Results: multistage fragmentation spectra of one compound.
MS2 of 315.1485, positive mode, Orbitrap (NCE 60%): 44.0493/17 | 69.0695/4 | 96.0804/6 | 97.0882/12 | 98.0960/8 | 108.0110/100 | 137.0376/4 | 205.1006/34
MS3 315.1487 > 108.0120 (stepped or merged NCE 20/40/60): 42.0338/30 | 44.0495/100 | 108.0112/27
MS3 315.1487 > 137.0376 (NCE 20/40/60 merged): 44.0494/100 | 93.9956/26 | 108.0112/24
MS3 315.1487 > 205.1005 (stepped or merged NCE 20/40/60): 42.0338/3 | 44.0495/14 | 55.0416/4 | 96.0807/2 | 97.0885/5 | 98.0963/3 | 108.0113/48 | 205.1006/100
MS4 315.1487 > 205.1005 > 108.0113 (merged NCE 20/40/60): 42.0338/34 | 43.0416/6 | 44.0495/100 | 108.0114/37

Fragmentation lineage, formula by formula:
C13H23N4O3S+ -(C11H17N3O)-> C2H6NO2S+
C13H23N4O3S+ -(C10H14N2O)-> C3H9N2O2S+
C13H23N4O3S+ -(C5H6N2O)-> C8H17N2O2S+ -(C6H11N)-> C2H6NO2S+
Which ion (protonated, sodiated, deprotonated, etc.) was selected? [M+H]+. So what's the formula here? C13H22N4O3S. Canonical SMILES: Cc1ccc(OCC2CCN(S(=O)(=O)N(C)C)CC2)nn1.
